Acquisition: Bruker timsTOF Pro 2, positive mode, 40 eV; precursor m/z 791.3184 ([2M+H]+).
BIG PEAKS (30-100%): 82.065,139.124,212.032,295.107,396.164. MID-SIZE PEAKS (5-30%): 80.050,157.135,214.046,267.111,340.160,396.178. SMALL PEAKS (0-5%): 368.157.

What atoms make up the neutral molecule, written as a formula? C18H20F3N5O2. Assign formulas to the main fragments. 396.164 C18H21F3N5O2+; 157.135 C8H17N2O+; 139.124 C8H15N2+; 82.065 C5H8N+; 80.050 C5H6N+. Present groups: amide, benzene ring, piperidine, trifluoromethyl. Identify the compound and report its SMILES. CC(=O)N(C)C1CCN(C(=O)c2cn(-c3ccccc3C(F)(F)F)nn2)CC1.
